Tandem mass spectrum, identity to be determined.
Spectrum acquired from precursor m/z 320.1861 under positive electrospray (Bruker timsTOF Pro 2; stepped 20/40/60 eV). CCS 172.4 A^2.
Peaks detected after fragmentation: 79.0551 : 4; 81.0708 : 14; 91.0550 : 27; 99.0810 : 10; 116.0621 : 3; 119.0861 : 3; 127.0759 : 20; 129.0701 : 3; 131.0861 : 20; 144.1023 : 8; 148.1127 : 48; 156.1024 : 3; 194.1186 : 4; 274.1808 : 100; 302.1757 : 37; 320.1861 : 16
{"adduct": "[M+H]+", "formula": "C18H25NO4", "smiles": "CCC(CNC(=O)C1CCOC(C)C1)(C(=O)O)c1ccccc1", "name": "2-{[(2-methyloxan-4-yl)formamido]methyl}-2-phenylbutanoic acid"}
